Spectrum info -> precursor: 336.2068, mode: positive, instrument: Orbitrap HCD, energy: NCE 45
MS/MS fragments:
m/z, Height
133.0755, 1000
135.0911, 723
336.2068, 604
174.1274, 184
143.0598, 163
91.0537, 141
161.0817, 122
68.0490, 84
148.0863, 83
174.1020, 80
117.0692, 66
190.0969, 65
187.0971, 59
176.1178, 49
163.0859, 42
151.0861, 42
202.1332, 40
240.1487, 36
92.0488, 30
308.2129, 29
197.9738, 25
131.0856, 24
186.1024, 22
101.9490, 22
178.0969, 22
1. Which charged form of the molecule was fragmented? [M+H]+
2. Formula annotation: C21H25N3O
3. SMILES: Cc1cc(C(=O)N2CCC(Cc3ccccc3)CC2)nc(C2CC2)n1
